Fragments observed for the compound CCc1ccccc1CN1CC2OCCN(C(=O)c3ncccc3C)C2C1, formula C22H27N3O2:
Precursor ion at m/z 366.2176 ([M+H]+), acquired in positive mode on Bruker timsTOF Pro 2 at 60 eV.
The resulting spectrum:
major [>30%]: 91.0548 [C7H7+],117.0706 [C9H9+],119.0861 [C9H11+]
moderate [5-30%]: 77.0396 [C6H5+],92.0500 [C6H6N+],93.0706 [C7H9+],103.0548 [C8H7+],104.0624 [C8H8+],115.0551 [C9H7+]
CCS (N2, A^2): 191.5
